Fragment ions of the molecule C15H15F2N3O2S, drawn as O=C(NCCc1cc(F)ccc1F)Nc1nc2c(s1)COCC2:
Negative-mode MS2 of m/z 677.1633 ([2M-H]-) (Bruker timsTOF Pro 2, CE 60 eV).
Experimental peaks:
83.9919; 4 | 125.0180; 100 <C5H5N2S-> | 150.9978; 17 | 155.0290; 24
CCS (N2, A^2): 238.1
